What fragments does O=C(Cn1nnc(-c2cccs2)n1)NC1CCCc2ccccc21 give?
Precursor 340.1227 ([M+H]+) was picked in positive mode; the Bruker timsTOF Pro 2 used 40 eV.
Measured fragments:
131.0861(1000) C10H11+
143.0860(155)
91.0547(92) C7H7+
128.0626(70) C10H8+
129.0702(58) C10H9+
110.0062(33)
116.0620(20) C9H8+
Collision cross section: 189.0
